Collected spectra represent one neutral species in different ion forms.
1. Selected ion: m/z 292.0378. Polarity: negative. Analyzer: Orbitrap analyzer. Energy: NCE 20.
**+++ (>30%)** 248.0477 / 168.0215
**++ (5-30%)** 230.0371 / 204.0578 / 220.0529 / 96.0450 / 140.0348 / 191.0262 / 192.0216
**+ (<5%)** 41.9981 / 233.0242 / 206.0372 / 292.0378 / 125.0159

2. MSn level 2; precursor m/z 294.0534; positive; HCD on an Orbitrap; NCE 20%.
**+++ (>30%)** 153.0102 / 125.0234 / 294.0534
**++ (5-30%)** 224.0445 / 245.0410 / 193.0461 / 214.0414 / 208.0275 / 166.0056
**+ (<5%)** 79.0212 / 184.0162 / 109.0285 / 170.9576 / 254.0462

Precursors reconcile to 293.0451 from 292.0378 as [M-H]-; 293.0461 from 294.0534 as [M+H]+.
{"formula": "C14H12ClNO4", "fragments": "from the [M-H]- precursor, 248.0477 C13H11ClNO2-; 230.0371 C13H9ClNO-; 220.0529 C12H11ClNO-; 204.0578 C12H11ClN-; 168.0215 C8H7ClNO-", "smiles": "Cc1cc(Cl)ccc1C(=O)NCc1ccc(C(=O)O)o1"}
